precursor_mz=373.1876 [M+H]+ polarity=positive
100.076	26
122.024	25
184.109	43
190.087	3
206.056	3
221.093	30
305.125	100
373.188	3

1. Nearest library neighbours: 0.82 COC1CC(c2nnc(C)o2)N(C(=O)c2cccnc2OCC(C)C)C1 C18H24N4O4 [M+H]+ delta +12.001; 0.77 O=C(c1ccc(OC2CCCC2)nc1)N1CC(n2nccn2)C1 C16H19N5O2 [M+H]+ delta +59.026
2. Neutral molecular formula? C19H24N4O4
3. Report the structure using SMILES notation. C(=O)(c1ccc(OC2CCCC2)nc1)N1CC(OC)CC1c1nnc(C)o1
4. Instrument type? Bruker timsTOF Pro 2
5. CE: 20 eV
6. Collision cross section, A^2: 192.6
